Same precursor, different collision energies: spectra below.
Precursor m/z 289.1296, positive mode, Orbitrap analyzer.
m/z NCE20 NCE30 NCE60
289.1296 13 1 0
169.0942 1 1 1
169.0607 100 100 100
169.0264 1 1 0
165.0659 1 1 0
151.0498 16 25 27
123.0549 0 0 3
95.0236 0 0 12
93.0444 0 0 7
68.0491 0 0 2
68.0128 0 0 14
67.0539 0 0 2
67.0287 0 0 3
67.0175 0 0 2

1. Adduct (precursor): [M+H]+
2. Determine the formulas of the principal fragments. 151.0498 C7H7N2O2+, 95.0236 C4H3N2O+
3. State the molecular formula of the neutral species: C14H16N4O3
4. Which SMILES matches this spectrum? COc1ncccc1N(C)C(=O)c1cc2n(n1)CCCO2
